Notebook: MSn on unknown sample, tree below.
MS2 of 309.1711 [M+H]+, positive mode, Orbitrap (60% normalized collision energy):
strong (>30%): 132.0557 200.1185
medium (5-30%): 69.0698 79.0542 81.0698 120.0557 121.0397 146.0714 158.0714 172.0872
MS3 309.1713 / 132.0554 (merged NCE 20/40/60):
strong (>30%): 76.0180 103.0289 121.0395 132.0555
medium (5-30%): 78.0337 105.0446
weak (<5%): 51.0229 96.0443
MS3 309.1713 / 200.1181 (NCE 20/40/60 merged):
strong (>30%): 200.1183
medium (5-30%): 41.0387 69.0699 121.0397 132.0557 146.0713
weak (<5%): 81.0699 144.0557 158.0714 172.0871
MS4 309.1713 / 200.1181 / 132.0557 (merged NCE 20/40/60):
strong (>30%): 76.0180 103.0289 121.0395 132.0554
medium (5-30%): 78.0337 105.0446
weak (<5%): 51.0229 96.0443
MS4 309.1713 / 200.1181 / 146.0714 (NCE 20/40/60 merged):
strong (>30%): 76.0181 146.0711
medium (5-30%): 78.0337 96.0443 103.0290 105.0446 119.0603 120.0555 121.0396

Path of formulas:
C18H21N4O+, minus C11H15NO gives C7H6N3+
C18H21N4O+, minus C6H7NO gives C12H14N3+, minus C5H8 gives C7H6N3+
C18H21N4O+, minus C6H7NO gives C12H14N3+, minus C4H6 gives C8H8N3+
Provide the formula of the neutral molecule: C18H20N4O
Putative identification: 6-(4-{[(3-methylpyridin-2-yl)oxy]methyl}piperidin-1-yl)pyridine-2-carbonitrile
Translate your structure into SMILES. Cc1cccnc1OCC1CCN(c2cccc(C#N)n2)CC1
